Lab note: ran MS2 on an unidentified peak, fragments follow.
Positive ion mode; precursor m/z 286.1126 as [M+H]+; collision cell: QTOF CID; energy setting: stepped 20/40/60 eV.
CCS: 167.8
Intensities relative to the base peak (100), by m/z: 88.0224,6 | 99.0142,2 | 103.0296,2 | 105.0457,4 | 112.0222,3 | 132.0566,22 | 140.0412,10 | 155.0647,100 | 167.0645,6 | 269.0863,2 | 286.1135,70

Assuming [M+H]+, subtracting the adduct gives 286.1126 - 1.0073 = 285.1053 Da for the neutral.
Even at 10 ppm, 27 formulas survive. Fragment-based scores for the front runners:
C14H15N5S +1.8 ppm, 100%
C11H16FN5OS -2.2 ppm, 99%
C13H17ClFN3O +3.2 ppm, 93%
C12H17FN3O2P +3.8 ppm, 93%
C13H20ClN3S -4.6 ppm, 99%
Final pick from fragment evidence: C14H15N5S, at +1.8 ppm, RDBE 10.
Key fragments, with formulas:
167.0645 C8H11N2S+, loss of C6H5N3
155.0647 C7H11N2S+, loss of C7H5N3
140.0412 C6H8N2S+, loss of C8H8N3
132.0566 C7H6N3+, loss of C7H10N2S
105.0457 C6H5N2+, loss of C8H11N3S
Substructure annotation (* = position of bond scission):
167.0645 *CCc1nc(N(C)C)sc1C*
105.0457 *c1ncccc1C#N
This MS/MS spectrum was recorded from CN(C)c1nc2c(s1)CN(c1ncccc1C#N)CC2, which has the formula C14H15N5S.
